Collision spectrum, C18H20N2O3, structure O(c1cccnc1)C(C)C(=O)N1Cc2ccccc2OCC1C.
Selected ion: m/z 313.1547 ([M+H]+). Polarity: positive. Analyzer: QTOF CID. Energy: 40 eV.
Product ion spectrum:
m/z 91.0547 I 0.05 [C7H7+]
m/z 96.0449 I 1.00 [C5H6NO+]
m/z 105.0705 I 0.12 [C8H9+]
m/z 107.0497 I 0.07 [C7H7O+]
m/z 112.0762 I 0.11 [C6H10NO+]
m/z 133.0656 I 0.18 [C9H9O+]
m/z 145.0654 I 0.10 [C10H9O+]
m/z 147.0707 I 0.07
m/z 160.0765 I 0.10 [C10H10NO+]
m/z 162.0920 I 0.62 [C10H12NO+]
m/z 190.1237 I 0.10 [C12H16NO+]
CCS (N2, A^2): 166.3
